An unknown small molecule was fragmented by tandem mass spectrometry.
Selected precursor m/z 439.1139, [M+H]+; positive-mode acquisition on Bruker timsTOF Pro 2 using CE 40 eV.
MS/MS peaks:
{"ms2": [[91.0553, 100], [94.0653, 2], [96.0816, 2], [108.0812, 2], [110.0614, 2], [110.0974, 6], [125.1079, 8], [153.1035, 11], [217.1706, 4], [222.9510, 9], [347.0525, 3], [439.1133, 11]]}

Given [M+H]+, one obtains M = 439.1139 - 1.0073 = 438.1066 Da.
Allowing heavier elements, C22H23BrN4O fits at +2.5 ppm (RDBE 13).
Assigned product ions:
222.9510 C8H4BrN2O+, loss of C14H20N2
217.1706 C14H21N2+, loss of C8H3BrN2O
153.1035 C8H13N2O+, loss of C14H11BrN2
125.1079 C7H13N2+, loss of C15H11BrN2O
110.0974 C7H12N+, loss of C15H12BrN3O
91.0553 C7H7+, loss of C15H17BrN4O; benzyl/tropylium
Annotation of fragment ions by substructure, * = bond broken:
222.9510 *C(=O)c1c[nH]c2ncc(Br)cc12
217.1706 *N1CCC2(CCN(Cc3ccccc3)C2)C1
153.1035 *C(=O)N1CCC2(CCN(*)C2)C1
125.1079 *N1CCC2(CCN(*)C2)C1
The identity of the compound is O=C(c1c[nH]c2ncc(Br)cc12)N1CCC2(CCN(Cc3ccccc3)C2)C1, formula C22H23BrN4O.
